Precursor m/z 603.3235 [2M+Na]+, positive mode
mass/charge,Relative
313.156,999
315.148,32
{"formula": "C13H26N2O3S", "precursor_ion": "C26H52N4NaO6S2+", "instrument": "Bruker timsTOF Pro 2", "collision_energy": "20 eV", "ccs": "253.8"}
